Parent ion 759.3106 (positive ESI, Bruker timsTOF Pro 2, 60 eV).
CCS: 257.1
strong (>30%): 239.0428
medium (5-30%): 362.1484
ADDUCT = [2M+H]+
FORMULA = C19H20F3N3O2
FRAGMENTS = 239.0428 C11H6F3N2O+
GROUPS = amide, alcohol, benzene ring, piperidine, pyrazole, trifluoromethyl
SMILES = O=C(c1ccc(-n2ccc(C(F)(F)F)n2)cc1)N1CCCC(O)(C2CC2)C1
